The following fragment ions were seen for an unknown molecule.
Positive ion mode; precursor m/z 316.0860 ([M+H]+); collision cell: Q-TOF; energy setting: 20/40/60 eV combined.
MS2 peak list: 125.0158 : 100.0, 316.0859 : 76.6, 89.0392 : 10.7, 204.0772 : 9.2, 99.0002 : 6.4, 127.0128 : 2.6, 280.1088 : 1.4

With [M+H]+ as the ion type, we get M = 316.0860 - 1.0073 = 315.0787.
Elemental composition C16H14ClN3O2 (+4.0 ppm, RDBE 11), picked from 52 formulas within 10 ppm.
Going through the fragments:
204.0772 C10H10N3O2+, loss of C6H5Cl
125.0158 C7H6Cl+, loss of C9H9N3O2; chlorobenzyl
89.0392 C7H5+, loss of C9H10ClN3O2
Parts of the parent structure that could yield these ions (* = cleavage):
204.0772 *Cn1nc(C)c2c(C(=O)O)cc(C)nc21
125.0158 *Cc1ccccc1Cl
89.0392 *Cc1ccccc1*
It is 1-[(2-chlorophenyl)methyl]-3,6-dimethyl-1H-pyrazolo[3,4-b]pyridine-4-carboxylic acid, C16H14ClN3O2; SMILES string Cc1cc(C(=O)O)c2c(C)nn(Cc3ccccc3Cl)c2n1.
